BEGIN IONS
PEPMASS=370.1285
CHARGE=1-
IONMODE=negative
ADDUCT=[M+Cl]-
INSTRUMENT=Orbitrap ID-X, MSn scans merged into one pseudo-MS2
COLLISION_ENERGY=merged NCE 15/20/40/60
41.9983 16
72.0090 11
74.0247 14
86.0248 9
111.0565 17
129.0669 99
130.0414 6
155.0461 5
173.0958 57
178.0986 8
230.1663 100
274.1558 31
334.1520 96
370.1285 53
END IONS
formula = C15H21N5O4
smiles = NC(=O)C1CN(C(=O)Nc2ccc(N3CCOCC3)nc2)CCO1
